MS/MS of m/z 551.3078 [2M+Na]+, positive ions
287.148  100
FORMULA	C13H20N4O2
FRAGMENTS	287.148 C13H20N4NaO2+
RDBE	6
INSTRUMENT	Bruker timsTOF Pro 2
COLLISION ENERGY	40 eV
CCS	248.3
